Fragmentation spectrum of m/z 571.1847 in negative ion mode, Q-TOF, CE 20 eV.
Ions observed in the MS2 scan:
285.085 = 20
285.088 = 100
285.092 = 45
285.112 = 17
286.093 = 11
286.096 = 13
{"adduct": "[2M-H]-", "formula": "C15H14N2O4", "fragments": "285.088 C15H13N2O4-"}
